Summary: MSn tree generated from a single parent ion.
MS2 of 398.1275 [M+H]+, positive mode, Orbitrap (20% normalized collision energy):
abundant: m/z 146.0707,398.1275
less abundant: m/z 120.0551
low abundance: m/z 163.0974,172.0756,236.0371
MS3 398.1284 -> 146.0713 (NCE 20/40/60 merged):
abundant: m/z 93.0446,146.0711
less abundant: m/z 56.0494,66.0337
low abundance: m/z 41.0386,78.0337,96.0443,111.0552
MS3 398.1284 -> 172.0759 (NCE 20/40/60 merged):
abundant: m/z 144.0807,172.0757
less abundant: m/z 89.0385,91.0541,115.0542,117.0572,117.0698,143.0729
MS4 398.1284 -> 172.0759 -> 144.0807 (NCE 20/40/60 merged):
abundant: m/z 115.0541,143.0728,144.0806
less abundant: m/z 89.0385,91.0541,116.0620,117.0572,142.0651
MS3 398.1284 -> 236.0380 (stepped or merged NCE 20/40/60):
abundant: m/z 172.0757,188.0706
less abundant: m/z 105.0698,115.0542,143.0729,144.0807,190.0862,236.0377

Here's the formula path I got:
C19H20N5O3S+ -(C11H12N2O3S)-> C8H8N3+
C19H20N5O3S+ -(C8H10N4O2S)-> C11H10NO+ -(CO)-> C10H10N+
C19H20N5O3S+ -(C8H10N4)-> C11H10NO3S+
Formula	C19H19N5O3S
Smiles	CC(NS(=O)(=O)c1cc2c3c(c1)CC(=O)N3CCC2)c1nnc2ccccn12
